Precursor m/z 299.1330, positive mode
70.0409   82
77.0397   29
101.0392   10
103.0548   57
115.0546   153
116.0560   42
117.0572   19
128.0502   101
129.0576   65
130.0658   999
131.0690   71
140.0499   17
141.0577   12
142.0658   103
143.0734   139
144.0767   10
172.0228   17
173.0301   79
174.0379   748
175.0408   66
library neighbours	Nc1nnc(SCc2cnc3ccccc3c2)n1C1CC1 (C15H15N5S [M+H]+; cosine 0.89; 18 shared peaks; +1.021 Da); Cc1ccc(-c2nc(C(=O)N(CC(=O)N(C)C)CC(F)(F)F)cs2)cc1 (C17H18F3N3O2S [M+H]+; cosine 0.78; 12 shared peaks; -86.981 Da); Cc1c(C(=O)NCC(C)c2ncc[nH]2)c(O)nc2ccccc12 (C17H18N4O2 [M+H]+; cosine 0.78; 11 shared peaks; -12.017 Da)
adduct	[M+H]+
formula	C16H18N4S
fragments	174.0379 C10H8NS+, 143.0734 C10H9N+, 130.0658 C9H8N+
diagnostic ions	77.0397 = phenyl
smiles	CC(C)(C)n1cnnc1SCc1cnc2ccccc2c1
instrument	Bruker timsTOF Pro 2
collision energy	60 eV
ccs	171.8
